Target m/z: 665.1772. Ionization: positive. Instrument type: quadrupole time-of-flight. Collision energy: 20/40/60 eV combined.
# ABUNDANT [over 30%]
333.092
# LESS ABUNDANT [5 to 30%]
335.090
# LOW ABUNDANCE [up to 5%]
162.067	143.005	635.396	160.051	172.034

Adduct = [2M+H]+
Formula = C16H14ClFN4O
Fragments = 162.067 C8H8N3O+
Smiles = CN(Cc1ccc(Cl)c(F)c1)C(=O)c1cnc2c(cnn2C)c1
